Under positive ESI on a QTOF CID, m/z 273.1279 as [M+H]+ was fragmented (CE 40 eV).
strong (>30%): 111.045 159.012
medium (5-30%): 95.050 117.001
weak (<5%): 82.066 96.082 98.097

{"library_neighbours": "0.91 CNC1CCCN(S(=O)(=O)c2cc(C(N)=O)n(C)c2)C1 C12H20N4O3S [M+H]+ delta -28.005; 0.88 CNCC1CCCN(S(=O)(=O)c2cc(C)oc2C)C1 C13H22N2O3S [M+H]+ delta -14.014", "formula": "C12H20N2O3S", "groups": "primary amine; sulfonamide; piperidine; furan", "smiles": "Cc1cc(S(=O)(=O)N2CCC(N)CC2C)c(C)o1"}
